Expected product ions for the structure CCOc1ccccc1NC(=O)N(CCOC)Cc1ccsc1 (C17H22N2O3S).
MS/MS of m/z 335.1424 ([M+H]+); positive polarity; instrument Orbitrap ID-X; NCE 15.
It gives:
44.0494  2, 76.0755  21, 97.0105  100, 150.0913  12, 172.0791  44, 198.0583  10, 234.0949  55, 335.1422  12
